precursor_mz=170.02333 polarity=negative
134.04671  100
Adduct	[M+Cl]-
Formula	C5H5N5
Fragments	134.04671 C5H4N5-
Neutral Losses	ClH (hydrogen chloride) to 134.04671
Class	Purines and purine derivatives
Np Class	Alkaloids > Pseudoalkaloids
Smiles	Nc1ncnc2nc[nH]c12
Name	adenine
Instrument	Orbitrap ID-X
Collision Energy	NCE 15%
